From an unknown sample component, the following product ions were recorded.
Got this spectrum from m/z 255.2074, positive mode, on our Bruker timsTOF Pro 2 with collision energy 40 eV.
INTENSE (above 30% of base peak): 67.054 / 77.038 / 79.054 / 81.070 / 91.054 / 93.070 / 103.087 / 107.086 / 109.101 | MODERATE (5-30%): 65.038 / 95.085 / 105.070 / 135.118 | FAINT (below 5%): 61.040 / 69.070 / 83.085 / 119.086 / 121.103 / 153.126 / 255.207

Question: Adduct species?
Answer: [M+H]+
Question: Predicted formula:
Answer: C14H26N2O2
Question: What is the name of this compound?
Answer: 1-{3-oxaspiro[5.5]undecan-9-yl}-3-(propan-2-yl)urea
Question: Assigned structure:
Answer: CC(C)NC(=O)NC1CCC2(CCOCC2)CC1
